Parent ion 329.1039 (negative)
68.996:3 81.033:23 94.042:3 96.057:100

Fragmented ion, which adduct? [M-H]-
Candidate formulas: C9H12F2N10O2 (-0.3 ppm), C14H14F4N4O (+2.4 ppm), C12H19F4N2O2P (-2.6 ppm), C9H23N4O5PS (-4.5 ppm), C12H27O4PS2 (+7.1 ppm); 68 CHNOPSFCl formulas within 10 ppm
Provide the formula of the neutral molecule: C14H14F4N4O
Neutral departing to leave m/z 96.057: C10H7F4NO
Q: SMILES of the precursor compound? FC(F)(F)C(C)(NC(=O)Nc1ccnn1C)c1ccc(F)cc1
Instrument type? Bruker timsTOF Pro 2
Which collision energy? 40 eV
CCS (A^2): 169.8
